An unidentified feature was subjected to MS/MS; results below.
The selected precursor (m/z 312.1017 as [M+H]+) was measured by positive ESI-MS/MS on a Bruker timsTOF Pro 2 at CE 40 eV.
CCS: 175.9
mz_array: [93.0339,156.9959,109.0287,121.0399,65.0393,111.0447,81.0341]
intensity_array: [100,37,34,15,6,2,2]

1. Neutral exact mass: 311.0940
2. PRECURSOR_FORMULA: C13H18N3O4S+
3. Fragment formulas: 156.9959 C6H5O3S+, 93.0339 C6H5O+, 65.0393 C5H5+
4. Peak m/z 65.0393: C5H5+
5. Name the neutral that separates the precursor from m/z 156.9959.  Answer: C7H13N3O
6. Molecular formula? C13H17N3O4S
7. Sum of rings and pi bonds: 7
8. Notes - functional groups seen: aniline nitrogen, sulfonamide, benzene ring
9. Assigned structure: CCc1nnc(NS(=O)(=O)c2ccc(OC(C)C)cc2)o1
